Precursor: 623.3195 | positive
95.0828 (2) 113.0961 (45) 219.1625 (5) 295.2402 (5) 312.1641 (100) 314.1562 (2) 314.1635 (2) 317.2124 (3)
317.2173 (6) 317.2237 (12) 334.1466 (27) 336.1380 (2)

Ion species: [2M+H]+. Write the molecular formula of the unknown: C16H25NO3S. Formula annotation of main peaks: 312.1641 C16H26NO3S+; 219.1625 C14H21NO+; 113.0961 C7H13O+. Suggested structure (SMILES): C1CC(CCN(C)c2ccc(S(=O)(=O)CC)cc2)CCO1. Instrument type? Bruker timsTOF Pro 2. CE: 20/40/60 eV combined. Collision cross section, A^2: 259.8.
